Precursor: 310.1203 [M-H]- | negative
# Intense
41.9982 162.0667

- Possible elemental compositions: C8H19FN7O3P (+1.5 ppm), C17H17N3O3 (+1.9 ppm), C14H24ClF2NS (-3.3 ppm), C15H22NO4P (-3.4 ppm); 17 CHNOPSFCl formulas within 5 ppm
- What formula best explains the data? C17H17N3O3
- Structure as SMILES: O=C(NCC(C(=O)O)c1ccccc1)c1ccnc(C2CC2)n1
- Instrument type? Orbitrap ID-X
- Collision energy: stepped or merged NCE 15/20/60
